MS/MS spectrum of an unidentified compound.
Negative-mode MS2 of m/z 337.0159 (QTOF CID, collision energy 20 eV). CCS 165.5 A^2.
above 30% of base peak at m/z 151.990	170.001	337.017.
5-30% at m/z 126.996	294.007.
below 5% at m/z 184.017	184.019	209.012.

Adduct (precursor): [M-H]-
Composition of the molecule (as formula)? C15H12Cl2N2O3
Output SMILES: N(CC(N)=O)C(=O)c1c(Cl)cccc1Oc1ccccc1Cl
